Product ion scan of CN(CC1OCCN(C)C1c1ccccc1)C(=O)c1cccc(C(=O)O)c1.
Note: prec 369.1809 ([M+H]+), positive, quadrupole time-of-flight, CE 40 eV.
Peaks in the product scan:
Tall (over 30%): [149.024 [C8H5O3+]]
Medium (5 to 30%): [190.123 [C12H16NO+],99.068 [C5H9NO+],121.029 [C7H5O2+]]
